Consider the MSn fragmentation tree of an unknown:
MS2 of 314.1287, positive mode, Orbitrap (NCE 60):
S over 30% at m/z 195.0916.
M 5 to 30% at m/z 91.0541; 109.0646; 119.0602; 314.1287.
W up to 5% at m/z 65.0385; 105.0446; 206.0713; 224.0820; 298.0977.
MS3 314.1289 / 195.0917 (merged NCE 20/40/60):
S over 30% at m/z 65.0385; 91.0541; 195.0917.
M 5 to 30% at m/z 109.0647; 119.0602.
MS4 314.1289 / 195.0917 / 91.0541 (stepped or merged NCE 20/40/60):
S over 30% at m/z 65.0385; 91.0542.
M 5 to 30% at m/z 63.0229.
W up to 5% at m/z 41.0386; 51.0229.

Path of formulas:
C20H16N3O+, minus C7H5NO gives C13H11N2+, minus C6H4N2 gives C7H7+
1. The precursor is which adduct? [M+H]+
2. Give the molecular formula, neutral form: C20H15N3O
3. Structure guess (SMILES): Cc1ccc(-n2c(-c3cccnc3)nc3ccccc3c2=O)cc1
4. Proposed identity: 3-(4-methylphenyl)-2-(3-pyridinyl)-4(3H)-quinazolinone
